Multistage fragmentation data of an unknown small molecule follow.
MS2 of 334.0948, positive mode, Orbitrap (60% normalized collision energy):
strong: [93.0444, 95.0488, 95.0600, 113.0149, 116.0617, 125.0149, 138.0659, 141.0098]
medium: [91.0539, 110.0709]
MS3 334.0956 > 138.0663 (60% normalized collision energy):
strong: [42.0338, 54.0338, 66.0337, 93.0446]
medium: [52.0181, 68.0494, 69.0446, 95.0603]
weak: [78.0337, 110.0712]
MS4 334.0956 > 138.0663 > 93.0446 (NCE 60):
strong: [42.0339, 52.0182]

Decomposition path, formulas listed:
C16H17ClN3O3+ -(C10H9ClO2)-> C6H8N3O+ -(CH3NO)-> C5H5N2+
ADDUCT: [M+H]+
FORMULA: C16H16ClN3O3
SMILES: CCC(NC(=O)c1ccnc(C)n1)(C(=O)O)c1ccc(Cl)cc1
